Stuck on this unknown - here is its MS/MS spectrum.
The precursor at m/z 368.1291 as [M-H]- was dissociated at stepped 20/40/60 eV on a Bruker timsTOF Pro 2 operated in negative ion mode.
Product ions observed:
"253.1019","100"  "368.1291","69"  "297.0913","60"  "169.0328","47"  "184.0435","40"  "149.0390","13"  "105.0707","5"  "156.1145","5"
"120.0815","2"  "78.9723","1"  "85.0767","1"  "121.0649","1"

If [M-H]- is correct, the neutral compound is 368.1291 + 1.0073 = 369.1364 Da.
Formula: C16H23N3O5S, +1.4 ppm, RDBE 7 (one of 88 candidates at 10 ppm).
Fragment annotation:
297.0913 C13H17N2O4S-, loss of C3H5NO
253.1019 C12H17N2O2S-, loss of C4H5NO3
184.0435 C8H10NO2S-, loss of C8H12N2O3
169.0328 C8H9O2S-, loss of C8H13N3O3
156.1145 C7H14N3O-, loss of C9H8O4S
149.0390 C4H9N2O2S-, loss of C12H13NO3
105.0707 C8H9-, loss of C8H13N3O5S
Q: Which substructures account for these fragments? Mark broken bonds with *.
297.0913 *N1CCN(S(=O)(=O)c2cc(C(=O)O)cc(C)c2C)CC1
253.1019 *c1cc(C)c(C)c(S(=O)(=O)N2CCN(*)CC2)c1
169.0328 *c1cc(C)c(C)c(S(*)(=O)=O)c1
156.1145 *N1CCN(C(=O)NCC)CC1
The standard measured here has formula C16H23N3O5S and structure CCNC(=O)N1CCN(S(=O)(=O)c2cc(C(=O)O)cc(C)c2C)CC1.
